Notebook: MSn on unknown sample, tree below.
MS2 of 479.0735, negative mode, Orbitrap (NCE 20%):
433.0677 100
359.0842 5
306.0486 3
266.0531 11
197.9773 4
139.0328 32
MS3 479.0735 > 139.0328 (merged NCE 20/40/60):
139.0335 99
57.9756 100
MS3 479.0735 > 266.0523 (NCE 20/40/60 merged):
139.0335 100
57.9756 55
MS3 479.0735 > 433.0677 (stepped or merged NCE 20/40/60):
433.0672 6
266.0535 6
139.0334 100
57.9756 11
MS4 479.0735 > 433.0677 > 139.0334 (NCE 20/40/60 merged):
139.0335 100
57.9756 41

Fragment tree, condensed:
C19H20ClN6O3S2- -(C13H13ClN4O3S)-> C6H7N2S-
C19H20ClN6O3S2- -(CH2O2)-> C18H18ClN6OS2- -(C12H11ClN4OS)-> C6H7N2S-
{"adduct": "[M+HCOO]-", "formula": "C18H19ClN6OS2", "smiles": "Cc1cc(C)nc(SCc2nnc(SCC(=O)Nc3cccc(Cl)c3)n2C)n1"}
